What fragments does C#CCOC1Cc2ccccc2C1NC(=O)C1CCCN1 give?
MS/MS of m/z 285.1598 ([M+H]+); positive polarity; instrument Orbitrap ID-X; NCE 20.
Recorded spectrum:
70.0651  76 "C4H8N+" / 115.0866  82 "C5H11N2O+" / 129.0699  28 "C10H9+" / 143.0856  29 "C11H11+" / 153.0699  100 "C12H9+" / 171.0806  32 "C12H11O+" / 188.1071  36 "C12H14NO+" / 285.1600  53 "C17H21N2O2+"
